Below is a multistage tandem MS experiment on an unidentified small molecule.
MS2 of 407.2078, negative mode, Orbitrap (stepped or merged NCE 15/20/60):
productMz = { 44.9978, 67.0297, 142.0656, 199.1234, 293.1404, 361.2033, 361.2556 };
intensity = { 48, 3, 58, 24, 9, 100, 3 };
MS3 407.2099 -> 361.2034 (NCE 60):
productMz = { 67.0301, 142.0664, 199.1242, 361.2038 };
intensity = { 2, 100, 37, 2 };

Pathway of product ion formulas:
C23H27N4O3- -(CH2O2)-> C22H25N4O-
Q: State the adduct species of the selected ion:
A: [M+HCOO]-
Q: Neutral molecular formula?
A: C22H26N4O
Q: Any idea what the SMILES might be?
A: O=C(c1ccnn1C1CCCC1)N1CCC(c2c[nH]c3ccccc23)CC1
